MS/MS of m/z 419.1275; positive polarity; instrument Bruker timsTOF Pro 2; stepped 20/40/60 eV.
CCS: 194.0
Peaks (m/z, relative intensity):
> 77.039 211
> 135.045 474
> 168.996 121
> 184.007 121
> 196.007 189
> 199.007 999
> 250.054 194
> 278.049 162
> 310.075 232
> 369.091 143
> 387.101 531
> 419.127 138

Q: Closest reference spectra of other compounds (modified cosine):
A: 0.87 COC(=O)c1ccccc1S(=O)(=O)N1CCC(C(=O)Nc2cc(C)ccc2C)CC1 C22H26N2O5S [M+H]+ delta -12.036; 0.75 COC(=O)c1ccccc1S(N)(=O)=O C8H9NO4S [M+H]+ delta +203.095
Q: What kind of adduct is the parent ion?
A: [M+H]+
Q: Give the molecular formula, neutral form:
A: C20H22N2O6S
Q: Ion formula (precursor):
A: C20H23N2O6S+
Q: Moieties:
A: ester, amide, phenol, methoxy, sulfonamide, benzene ring, piperidine
Q: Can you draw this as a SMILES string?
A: COC(=O)c1ccccc1S(=O)(=O)N1CCC(C(=O)Nc2cccc(O)c2)CC1
